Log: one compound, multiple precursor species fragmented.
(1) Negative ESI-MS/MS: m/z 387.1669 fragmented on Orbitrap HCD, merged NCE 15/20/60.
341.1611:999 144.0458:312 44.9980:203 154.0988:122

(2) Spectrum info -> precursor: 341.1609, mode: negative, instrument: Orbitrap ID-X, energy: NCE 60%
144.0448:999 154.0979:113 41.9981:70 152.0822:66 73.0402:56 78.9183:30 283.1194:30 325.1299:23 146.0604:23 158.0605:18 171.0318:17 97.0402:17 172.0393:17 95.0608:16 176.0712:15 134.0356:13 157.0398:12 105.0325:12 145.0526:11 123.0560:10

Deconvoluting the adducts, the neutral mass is 342.1687 from 387.1669 as [M+HCOO]-; 342.1682 from 341.1609 as [M-H]-.
FORMULA	C18H22N4O3
FRAGMENTS	from the [M-H]- precursor, 154.0979 C7H12N3O-, 152.0822 C7H10N3O-, 144.0448 C9H6NO-, 73.0402 C2H5N2O-, 41.9981 CNO-
SMILES	COc1ccc2[nH]cc(CC(=O)N3CCC4C(C3)NC(=O)N4C)c2c1
